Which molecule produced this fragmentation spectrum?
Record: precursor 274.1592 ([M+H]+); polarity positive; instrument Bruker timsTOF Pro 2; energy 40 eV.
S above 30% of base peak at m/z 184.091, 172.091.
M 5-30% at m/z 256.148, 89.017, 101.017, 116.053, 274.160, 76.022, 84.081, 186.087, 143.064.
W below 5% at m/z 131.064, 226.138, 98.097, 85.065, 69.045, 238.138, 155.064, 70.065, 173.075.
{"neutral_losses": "H2O (water) to 256.148", "formula": "C12H23N3O2S", "groups": "alcohol", "smiles": "CN(CC(C)(CO)CO)c1nc(C(C)(C)C)ns1"}
